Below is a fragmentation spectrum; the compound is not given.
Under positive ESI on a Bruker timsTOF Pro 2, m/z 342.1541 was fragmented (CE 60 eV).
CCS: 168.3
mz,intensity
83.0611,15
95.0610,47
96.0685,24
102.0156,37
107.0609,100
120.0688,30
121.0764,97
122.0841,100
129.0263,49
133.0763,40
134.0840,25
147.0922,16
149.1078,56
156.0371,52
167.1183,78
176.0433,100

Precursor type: [M+H]+. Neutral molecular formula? C15H18F3N5O. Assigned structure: Cn1ccnc1C1OCCCC1CNc1nccc(C(F)(F)F)n1.
